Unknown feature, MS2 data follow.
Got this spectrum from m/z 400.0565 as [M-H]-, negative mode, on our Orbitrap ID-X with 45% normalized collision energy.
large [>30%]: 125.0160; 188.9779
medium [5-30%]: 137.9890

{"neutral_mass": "401.0635", "fragments": "188.9779 C7H6ClO2S-; 125.0160 C7H6Cl-", "formula": "C16H20ClN3O3S2", "rdbe": "8", "smiles": "CCN(CC)C(=O)Cc1csc(NS(=O)(=O)c2cccc(Cl)c2C)n1"}
